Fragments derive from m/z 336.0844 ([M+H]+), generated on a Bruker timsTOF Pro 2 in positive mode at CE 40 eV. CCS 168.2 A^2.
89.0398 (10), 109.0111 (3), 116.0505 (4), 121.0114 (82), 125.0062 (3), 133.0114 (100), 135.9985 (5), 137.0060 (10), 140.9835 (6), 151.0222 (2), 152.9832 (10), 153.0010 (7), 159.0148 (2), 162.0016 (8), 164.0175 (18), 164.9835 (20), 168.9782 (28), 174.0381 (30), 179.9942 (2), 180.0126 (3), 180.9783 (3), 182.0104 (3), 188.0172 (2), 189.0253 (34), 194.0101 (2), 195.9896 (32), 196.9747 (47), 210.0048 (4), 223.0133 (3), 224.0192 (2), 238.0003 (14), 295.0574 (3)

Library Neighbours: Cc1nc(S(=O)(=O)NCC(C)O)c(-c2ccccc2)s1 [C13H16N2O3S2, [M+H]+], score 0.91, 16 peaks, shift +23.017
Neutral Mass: 335.0762
Formula: C15H17N3O2S2
Precursor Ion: C15H18N3O2S2+
Neutral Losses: C2H3N (acetonitrile) to 295.0574
Smiles: Cc1nc(S(=O)(=O)N(C)C(C)CC#N)c(-c2ccccc2)s1
